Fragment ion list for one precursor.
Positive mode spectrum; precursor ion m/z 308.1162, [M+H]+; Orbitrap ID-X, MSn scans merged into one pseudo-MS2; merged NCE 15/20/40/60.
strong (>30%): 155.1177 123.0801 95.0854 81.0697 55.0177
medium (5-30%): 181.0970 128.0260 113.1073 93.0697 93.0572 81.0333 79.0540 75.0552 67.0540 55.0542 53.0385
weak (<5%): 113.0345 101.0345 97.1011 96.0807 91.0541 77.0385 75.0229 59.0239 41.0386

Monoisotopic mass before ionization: 307.1088
Suggest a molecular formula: C15H18ClN3O2
Suggested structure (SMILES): O=C(NNC(=O)C1C2CCCCC21)Nc1ccc(Cl)cc1
